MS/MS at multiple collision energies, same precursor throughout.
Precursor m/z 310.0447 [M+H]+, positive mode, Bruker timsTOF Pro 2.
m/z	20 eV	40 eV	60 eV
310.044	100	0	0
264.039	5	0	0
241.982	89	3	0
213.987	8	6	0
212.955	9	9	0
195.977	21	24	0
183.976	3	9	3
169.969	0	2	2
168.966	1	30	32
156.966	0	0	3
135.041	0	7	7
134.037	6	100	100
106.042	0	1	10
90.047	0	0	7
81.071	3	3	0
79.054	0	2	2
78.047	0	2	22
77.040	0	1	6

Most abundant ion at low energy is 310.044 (C14H17BrNO2+); at high energy it is 134.037 (C8H6O2+).
{"fragments": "241.982 C9H9BrNO2+, 195.977 C8H7BrN+, 168.966 C7H6Br+, 134.037 C8H6O2+, 106.042 C7H6O+, 78.047 C6H6+", "formula": "C14H16BrNO2", "smiles": "N1(C(C(=O)O)c2ccccc2Br)CCC2CC2C1"}
